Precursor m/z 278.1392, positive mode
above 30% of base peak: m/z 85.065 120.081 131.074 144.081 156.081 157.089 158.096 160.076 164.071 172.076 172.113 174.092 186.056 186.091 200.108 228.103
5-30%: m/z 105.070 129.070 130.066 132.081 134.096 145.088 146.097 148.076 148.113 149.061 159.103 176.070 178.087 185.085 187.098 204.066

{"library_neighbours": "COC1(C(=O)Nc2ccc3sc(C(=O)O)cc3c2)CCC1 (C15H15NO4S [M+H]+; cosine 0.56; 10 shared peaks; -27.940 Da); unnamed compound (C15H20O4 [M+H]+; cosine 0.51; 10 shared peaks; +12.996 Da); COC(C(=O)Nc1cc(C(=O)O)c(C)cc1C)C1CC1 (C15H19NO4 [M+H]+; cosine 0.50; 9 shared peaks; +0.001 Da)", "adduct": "[M+H]+", "formula": "C15H19NO4", "fragments": "200.108 C13H14NO+, 164.071 C9H10NO2+, 160.076 C10H10NO+, 156.081 C11H10N+, 85.065 C5H9O+", "smiles": "COC1(C(=O)Nc2cc(C(=O)O)c(C)cc2C)CCC1", "instrument": "Bruker timsTOF Pro 2", "collision_energy": "40 eV", "ccs": "166.7"}
